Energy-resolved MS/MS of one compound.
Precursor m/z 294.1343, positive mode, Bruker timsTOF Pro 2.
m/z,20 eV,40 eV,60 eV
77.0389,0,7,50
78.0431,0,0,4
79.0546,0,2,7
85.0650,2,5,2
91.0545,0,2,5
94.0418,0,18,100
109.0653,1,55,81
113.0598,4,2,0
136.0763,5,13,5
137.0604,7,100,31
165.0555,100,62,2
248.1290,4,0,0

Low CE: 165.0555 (C9H9O3+) most intense. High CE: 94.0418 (C6H6O+) most intense.
adduct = [M+H]+
fragments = 165.0555 C9H9O3+, 137.0604 C8H9O2+, 136.0763 C8H10NO+, 109.0653 C7H9O+, 94.0418 C6H6O+, 77.0389 C6H5+
formula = C15H19NO5
smiles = COc1ccc(C(NC(=O)C2CCCOC2)C(=O)O)cc1
